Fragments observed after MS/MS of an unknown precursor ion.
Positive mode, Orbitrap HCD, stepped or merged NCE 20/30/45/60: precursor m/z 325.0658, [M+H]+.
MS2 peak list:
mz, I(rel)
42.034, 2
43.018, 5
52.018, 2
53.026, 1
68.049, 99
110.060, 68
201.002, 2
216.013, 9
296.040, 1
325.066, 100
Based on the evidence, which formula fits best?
C13H17BrN4O
Candidate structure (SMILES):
Cc1noc(C)c1CN1CC(Cn2cc(Br)cn2)C1
State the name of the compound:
4-({3-[(4-bromo-1H-pyrazol-1-yl)methyl]azetidin-1-yl}methyl)-3,5-dimethyl-1,2-oxazole
